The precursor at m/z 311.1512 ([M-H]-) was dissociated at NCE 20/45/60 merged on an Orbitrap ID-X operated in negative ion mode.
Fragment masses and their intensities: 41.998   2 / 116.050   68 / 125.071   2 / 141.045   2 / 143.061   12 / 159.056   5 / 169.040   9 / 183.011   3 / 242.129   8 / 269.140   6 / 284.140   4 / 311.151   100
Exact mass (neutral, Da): 312.1586. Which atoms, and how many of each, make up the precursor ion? C17H19N4O2-. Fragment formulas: 284.140 C16H18N3O2-; 269.140 C15H17N4O-; 242.129 C14H16N3O-; 169.040 C10H5N2O-; 143.061 C9H7N2-; 116.050 C8H6N-. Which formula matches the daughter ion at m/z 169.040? C10H5N2O-. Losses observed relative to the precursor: CHN (hydrogen cyanide) to 284.140; C2H2O (ketene) to 269.140. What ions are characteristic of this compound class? 41.998 = cyanate. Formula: C17H20N4O2. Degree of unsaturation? 10. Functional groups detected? amide, benzene ring, piperidine, pyrazole. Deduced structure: CC(=O)N1CCC(NC(=O)c2ccccc2-c2cn[nH]c2)CC1.
